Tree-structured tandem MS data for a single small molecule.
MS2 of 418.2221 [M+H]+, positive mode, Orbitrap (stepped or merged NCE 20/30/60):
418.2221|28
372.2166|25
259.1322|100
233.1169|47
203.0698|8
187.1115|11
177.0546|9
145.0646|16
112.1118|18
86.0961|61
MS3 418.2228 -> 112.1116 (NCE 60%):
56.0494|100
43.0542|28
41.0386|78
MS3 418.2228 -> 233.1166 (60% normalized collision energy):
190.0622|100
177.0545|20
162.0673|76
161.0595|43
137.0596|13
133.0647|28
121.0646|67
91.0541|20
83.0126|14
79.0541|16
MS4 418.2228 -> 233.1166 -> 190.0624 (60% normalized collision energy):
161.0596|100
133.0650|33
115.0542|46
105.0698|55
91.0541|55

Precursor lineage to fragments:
C23H32NO6+ -(C16H18O6)-> C7H14N+
C23H32NO6+ -(C9H15NO3)-> C14H17O3+ -(C3H7)-> C11H10O3+
Proposed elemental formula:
C23H31NO6
What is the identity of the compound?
EiM07-16987
Predicted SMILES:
CCCCc1cc(=O)oc2c(C)c(OC(C)C(=O)NC(CC(C)C)C(=O)O)ccc12
